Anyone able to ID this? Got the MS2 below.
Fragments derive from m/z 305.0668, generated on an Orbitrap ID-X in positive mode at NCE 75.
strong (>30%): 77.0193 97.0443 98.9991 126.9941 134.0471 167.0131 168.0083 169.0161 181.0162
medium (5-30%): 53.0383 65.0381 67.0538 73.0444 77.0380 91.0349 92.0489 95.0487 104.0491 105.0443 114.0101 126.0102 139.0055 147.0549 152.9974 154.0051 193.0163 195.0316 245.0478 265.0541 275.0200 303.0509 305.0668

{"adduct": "[M+H]+", "formula": "C13H12ClF3N2O", "smiles": "FC(F)(F)C1CCN(c2nc3ccc(Cl)cc3o2)CC1", "name": "6-chloro-2-[4-(trifluoromethyl)piperidin-1-yl]-1,3-benzoxazole"}
